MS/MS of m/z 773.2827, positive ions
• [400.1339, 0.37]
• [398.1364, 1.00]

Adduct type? [2M+Na]+
Elemental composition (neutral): C18H22ClN5O2
Instrument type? Bruker timsTOF Pro 2
Which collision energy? stepped 20/40/60 eV
Collision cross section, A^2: 261.7
